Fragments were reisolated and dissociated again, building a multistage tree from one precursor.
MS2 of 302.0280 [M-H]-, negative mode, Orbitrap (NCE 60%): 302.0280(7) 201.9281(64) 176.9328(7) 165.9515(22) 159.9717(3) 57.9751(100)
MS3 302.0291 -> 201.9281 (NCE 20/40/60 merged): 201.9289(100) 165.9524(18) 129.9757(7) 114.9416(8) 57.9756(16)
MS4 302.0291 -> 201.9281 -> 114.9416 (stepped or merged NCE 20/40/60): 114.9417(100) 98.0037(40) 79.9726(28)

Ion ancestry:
C12H14Cl2N3S- -(C5H12N2)-> C7H2Cl2NS-
Formula: C12H15Cl2N3S
Smiles: c1(Cl)cc(NC(=S)N2CCN(C)CC2)ccc1Cl
